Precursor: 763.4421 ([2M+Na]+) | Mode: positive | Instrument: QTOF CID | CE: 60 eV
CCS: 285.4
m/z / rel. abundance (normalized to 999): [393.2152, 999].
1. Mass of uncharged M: 370.2256
2. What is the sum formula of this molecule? C22H30N2O3
